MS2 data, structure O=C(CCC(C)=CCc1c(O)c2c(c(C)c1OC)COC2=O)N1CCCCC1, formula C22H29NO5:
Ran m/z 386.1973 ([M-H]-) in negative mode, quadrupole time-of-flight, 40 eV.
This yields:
245.0817/100 (C14H13O4-),191.0352/34 (C10H7O4-),
203.0352/15,386.1950/11 (C22H28NO5-),
187.0764/9 (C12H11O2-),201.0918/6 (C13H13O2-),
301.1090/4 (C17H17O5-),173.0602/3 (C11H9O2-)
